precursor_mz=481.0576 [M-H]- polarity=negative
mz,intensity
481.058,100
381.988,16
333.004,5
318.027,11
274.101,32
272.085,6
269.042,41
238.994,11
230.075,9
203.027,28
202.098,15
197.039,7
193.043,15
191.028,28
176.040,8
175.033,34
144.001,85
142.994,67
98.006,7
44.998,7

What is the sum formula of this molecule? C20H20ClFN4O3S2
Assign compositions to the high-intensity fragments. 98.006 C4H4NS-
Annotated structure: n1c(C)csc1-c1cc(S(=O)(=O)Nc2cc(F)ccc2Cl)cn1CC(=O)N1CCCC1
MS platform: Orbitrap ID-X
Which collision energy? NCE 20/60 merged
